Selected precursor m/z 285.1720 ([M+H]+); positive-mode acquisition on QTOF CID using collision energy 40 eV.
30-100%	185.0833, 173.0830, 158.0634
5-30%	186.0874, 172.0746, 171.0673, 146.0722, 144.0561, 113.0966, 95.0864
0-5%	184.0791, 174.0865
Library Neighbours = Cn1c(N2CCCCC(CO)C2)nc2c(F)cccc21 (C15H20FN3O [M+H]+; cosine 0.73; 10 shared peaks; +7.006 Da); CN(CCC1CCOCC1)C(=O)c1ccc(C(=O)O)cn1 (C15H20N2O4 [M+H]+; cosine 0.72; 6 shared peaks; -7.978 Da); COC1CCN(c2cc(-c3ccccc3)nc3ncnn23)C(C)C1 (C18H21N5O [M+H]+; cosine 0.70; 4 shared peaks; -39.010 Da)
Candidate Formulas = C8H22ClFN8 (+2.6 ppm), C16H20N4O (+3.6 ppm), C16H28S2 (+5.2 ppm), C15H24O5 (+8.3 ppm), C13H24N4OS (-8.3 ppm); 16 CHNOPSFCl formulas within 10 ppm
Formula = C16H20N4O
Precursor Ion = C16H21N4O+
Fragments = 185.0833 C10H9N4+; 173.0830 C9H9N4+; 171.0673 C9H7N4+; 146.0722 C8H8N3+; 144.0561 C8H6N3+; 113.0966 C7H13O+; 95.0864 C7H11+
Groups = nitrile, pyridine, imidazole
Smiles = CN(CCC1CCOCC1)c1nc2ccccn2c1C#N
Name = 2-{methyl[2-(oxan-4-yl)ethyl]amino}imidazo[1,2-a]pyridine-3-carbonitrile
